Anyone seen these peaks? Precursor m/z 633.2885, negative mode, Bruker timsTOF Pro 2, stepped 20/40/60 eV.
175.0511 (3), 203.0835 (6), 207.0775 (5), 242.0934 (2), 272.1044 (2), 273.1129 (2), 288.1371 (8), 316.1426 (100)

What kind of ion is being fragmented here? [2M-H]-
Proposed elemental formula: C15H19N5O3
DBE: 9
Annotated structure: COC1CN(C(=O)c2cc(C)nc(O)c2)CC1c1cn(C)nn1
Compound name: 4-[(3S,4S)-3-methoxy-4-(1-methyl-1H-1,2,3-triazol-4-yl)pyrrolidine-1-carbonyl]-6-methylpyridin-2-ol
